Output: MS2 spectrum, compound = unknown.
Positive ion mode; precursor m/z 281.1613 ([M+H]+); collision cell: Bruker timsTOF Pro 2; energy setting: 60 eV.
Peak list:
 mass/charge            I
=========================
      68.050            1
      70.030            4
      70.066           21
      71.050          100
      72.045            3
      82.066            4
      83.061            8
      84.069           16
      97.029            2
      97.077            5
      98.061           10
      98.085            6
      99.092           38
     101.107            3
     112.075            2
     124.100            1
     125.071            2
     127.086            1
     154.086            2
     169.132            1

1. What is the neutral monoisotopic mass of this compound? 280.1535
2. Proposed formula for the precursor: C13H21N4O3+
3. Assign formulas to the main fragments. 99.092 C5H11N2+; 71.050 C4H7O+; 70.066 C4H8N+
4. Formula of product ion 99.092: C5H11N2+
5. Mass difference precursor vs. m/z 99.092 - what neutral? C8H10N2O3
6. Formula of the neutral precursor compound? C13H20N4O3
7. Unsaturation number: 6
8. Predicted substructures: amide, tertiary amine, piperazine
9. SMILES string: O=C(C1CCCO1)N1CCN(Cc2nc(C)no2)CC1
